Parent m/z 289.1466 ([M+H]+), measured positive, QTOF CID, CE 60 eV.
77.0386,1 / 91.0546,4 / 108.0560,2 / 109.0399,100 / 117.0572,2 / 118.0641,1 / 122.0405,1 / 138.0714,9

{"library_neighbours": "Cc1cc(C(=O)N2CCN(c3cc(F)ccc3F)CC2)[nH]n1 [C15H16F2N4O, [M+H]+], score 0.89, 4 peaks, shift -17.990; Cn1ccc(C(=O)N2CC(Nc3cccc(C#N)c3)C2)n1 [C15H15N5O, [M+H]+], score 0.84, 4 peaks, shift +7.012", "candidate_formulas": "C7H19ClF2N8 (+1.4 ppm), C15H17FN4O (+2.4 ppm), C10H17F5N4 (+6.9 ppm), C8H14F2N10 (+7.7 ppm); 23 CHNOPSFCl formulas within 10 ppm", "formula": "C15H17FN4O", "groups": "amide, aniline nitrogen, benzene ring, piperazine, pyrazole, aryl fluoride", "smiles": "Fc1ccccc1N1CCN(C(=O)c2cc(C)n[nH]2)CC1"}
